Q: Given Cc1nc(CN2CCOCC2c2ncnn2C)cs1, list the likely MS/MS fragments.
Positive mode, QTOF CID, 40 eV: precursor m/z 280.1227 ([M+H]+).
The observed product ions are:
ABUNDANT (over 30%): [112.022 [C5H6NS+]]
LESS ABUNDANT (5 to 30%): [70.996,85.053,126.038 [C6H8NS+],169.044 [C7H9N2OS+],197.075 [C9H13N2OS+]]
